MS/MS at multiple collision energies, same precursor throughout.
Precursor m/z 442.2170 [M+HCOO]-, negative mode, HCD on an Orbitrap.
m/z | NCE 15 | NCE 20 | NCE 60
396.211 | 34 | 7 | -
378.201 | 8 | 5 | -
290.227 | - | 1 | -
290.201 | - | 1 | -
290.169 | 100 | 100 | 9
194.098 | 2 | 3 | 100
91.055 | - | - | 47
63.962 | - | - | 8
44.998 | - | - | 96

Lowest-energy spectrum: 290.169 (C16H24N3S-) on top. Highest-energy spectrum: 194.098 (C14H12N-) on top.
fragments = 396.211 C23H30N3OS-, 290.169 C16H24N3S-, 194.098 C14H12N-, 91.055 C7H7-
formula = C23H31N3OS
smiles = CN(C)C1CCCCC1NC(=S)NC(c1ccccc1)C(O)c1ccccc1
